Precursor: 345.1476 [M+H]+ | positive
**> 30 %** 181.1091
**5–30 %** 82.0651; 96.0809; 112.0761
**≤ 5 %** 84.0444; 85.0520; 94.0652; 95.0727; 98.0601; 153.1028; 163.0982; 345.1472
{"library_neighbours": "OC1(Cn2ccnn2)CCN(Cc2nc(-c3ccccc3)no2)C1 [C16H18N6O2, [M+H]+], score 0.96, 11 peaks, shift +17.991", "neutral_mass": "344.1397", "formula": "C16H17FN6O2", "rdbe": "11", "smiles": "OC1(Cn2ccnn2)CCN(Cc2nc(-c3ccccc3F)no2)C1", "name": "1-{[3-(2-fluorophenyl)-1,2,4-oxadiazol-5-yl]methyl}-3-[(1H-1,2,3-triazol-1-yl)methyl]pyrrolidin-3-ol", "instrument": "Bruker timsTOF Pro 2", "collision_energy": "20/40/60 eV combined", "ccs": "178.1"}
